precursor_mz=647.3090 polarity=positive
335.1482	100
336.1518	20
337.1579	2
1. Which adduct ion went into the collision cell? [2M+Na]+
2. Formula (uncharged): C17H20N4O2
3. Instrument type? Bruker timsTOF Pro 2
4. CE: 40 eV
5. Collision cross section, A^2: 239.1
